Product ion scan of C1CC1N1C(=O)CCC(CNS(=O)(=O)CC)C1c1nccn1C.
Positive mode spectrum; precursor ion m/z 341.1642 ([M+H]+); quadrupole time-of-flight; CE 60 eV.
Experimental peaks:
83.061 <20%>,
95.061 <22%>,
118.053 <17%>,
119.061 <14%>,
120.068 <28%>,
121.077 <100%>,
133.077 <96%>,
135.092 <60%>,
147.092 <35%>,
150.093 <14%>,
162.103 <21%>,
163.088 <14%>
